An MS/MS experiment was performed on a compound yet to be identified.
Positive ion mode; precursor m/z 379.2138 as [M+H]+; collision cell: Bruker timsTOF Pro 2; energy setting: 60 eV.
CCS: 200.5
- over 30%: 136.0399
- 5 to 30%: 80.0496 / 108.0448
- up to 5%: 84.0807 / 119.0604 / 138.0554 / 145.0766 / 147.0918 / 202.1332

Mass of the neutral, [M+H]+ basis: 379.2138 - 1.0073 = 378.2065 Da
50 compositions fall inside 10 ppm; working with C22H26N4O2 (+2.5 ppm; RDBE 12).
Peak-by-peak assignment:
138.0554 C7H8NO2+, loss of C15H19N3
136.0399 C7H6NO2+, loss of C15H21N3
108.0448 C6H6NO+, loss of C16H21N3O
80.0496 C5H6N+, loss of C17H21N3O2
The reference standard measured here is 6-methyl-2-propoxy-3-(4-{1H-pyrrolo[2,3-b]pyridin-3-yl}piperidine-1-carbonyl)pyridine, C22H26N4O2, CCCOc1nc(C)ccc1C(=O)N1CCC(c2c[nH]c3ncccc23)CC1.
